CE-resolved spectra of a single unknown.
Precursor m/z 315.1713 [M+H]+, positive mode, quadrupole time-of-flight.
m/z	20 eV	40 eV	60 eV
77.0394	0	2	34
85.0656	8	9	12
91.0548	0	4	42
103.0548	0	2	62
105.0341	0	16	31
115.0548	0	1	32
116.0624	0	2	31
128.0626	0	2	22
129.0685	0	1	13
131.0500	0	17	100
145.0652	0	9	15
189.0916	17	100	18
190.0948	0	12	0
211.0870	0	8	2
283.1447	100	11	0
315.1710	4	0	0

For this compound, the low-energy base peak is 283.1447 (C17H19N2O2+) and the high-energy base peak is 131.0500 (C9H7O+).
Major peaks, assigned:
283.1447 C17H19N2O2+, 145.0652 C10H9O+, 131.0500 C9H7O+, 129.0685 C10H9+, 128.0626 C10H8+, 116.0624 C9H8+, 115.0548 C9H7+, 103.0548 C8H7+
Deduce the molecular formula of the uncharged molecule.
C18H22N2O3
What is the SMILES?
COC1(c2noc(-c3ccc(C4CCCOC4)cc3)n2)CCC1
